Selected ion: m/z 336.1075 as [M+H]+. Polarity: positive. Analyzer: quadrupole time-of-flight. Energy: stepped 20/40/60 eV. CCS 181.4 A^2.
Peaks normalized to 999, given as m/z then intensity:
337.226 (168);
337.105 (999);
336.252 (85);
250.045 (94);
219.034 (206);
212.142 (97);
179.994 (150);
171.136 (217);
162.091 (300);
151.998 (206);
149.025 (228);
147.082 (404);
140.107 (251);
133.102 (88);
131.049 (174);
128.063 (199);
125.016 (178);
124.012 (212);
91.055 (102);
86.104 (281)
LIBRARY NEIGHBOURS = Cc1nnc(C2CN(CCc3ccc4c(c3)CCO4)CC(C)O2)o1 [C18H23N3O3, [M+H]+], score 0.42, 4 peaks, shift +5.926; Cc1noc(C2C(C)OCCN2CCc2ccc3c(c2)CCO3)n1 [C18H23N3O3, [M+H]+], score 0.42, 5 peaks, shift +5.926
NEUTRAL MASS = 335.0991
FORMULA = C17H18FNO3S
PRECURSOR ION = C17H19FNO3S+
SMILES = Cc1cccc(F)c1S(=O)(=O)NCC1CCOc2ccccc21
